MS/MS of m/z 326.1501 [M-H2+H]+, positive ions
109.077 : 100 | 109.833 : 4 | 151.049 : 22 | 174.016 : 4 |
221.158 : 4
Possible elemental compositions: C18H21N3O3 (+0.6 ppm), C11H21N9OS (-1.5 ppm), C13H27FNO5P (-8.0 ppm); 37 CHNOPSFCl formulas within 10 ppm. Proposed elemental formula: C18H21N3O3. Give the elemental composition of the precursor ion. C18H20N3O3+. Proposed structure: COc1ccc(C2CCN(C(=O)c3cc4n(n3)CCCO4)C2)cc1. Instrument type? Bruker timsTOF Pro 2. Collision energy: 60 eV. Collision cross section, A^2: 243.2.
